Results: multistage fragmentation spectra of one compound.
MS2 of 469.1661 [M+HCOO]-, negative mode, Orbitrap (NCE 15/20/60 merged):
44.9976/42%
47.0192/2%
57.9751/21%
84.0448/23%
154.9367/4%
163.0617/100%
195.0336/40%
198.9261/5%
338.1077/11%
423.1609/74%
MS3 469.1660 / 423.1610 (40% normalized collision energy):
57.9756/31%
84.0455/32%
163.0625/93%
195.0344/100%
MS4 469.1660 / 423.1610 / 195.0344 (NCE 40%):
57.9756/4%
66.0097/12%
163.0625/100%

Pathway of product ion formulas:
C22H25N6O4S-, minus CH2O2 gives C21H23N6O2S-, minus C14H16N2O gives C7H7N4OS-
1. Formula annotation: C21H24N6O2S
2. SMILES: O=C(NCCc1c[nH]c2ccccc12)C1CCCN1c1nnc(N2CCCC2=O)s1
